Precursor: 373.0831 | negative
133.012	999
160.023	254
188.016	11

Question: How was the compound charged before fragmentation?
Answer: [M-H]-
Question: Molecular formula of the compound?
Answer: C19H16F2N2O2S
Question: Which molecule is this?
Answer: 2-[4-(2-fluorophenyl)-2-oxo-2,3-dihydro-1,3-thiazol-3-yl]-N-[2-(4-fluorophenyl)ethyl]acetamide
Question: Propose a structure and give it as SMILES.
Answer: O=C(Cn1c(-c2ccccc2F)csc1=O)NCCc1ccc(F)cc1
Question: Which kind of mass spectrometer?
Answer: Bruker timsTOF Pro 2
Question: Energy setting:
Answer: 60 eV
Question: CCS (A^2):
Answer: 183.6
